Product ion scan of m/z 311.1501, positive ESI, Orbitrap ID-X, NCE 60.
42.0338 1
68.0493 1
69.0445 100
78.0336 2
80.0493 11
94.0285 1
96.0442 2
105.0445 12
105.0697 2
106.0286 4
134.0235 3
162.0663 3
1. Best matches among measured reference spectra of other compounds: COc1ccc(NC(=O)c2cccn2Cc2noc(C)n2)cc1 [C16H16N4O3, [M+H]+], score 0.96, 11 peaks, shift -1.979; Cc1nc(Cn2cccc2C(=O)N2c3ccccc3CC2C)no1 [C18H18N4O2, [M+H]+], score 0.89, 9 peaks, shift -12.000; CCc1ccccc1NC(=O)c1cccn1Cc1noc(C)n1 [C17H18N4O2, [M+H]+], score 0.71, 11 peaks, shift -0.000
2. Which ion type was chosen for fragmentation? [M+H]+
3. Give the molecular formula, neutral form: C17H18N4O2
4. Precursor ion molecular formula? C17H19N4O2+
5. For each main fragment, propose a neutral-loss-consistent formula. 105.0445 C6H5N2+; 80.0493 C5H6N+; 69.0445 C3H5N2+
6. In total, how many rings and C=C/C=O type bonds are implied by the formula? 11
7. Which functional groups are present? amide, benzene ring
8. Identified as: N-(3,5-dimethylphenyl)-1-[(5-methyl-1,2,4-oxadiazol-3-yl)methyl]-1H-pyrrole-2-carboxamide
9. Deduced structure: c1c(C)cc(NC(=O)c2cccn2Cc2noc(C)n2)cc1C
